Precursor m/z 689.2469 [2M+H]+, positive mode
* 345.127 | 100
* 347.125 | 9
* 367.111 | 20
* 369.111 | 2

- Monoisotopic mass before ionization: 344.1195
- From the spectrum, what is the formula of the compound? C18H20N2O3S
- Fragment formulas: 345.127 C18H21N2O3S+
- Which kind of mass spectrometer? Bruker timsTOF Pro 2
- Collision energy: 20 eV
- Collision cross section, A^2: 260.5
